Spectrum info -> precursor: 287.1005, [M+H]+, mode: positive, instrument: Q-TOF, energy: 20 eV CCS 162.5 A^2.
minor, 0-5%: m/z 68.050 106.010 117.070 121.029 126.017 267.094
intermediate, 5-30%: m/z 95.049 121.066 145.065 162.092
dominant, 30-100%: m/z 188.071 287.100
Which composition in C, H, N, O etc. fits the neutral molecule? C13H13F3N2O2
Putative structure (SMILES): N#CCCCOc1ccc(C(=O)NCC(F)(F)F)cc1
Identified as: 4-(3-cyanopropoxy)-N-(2,2,2-trifluoroethyl)benzamide
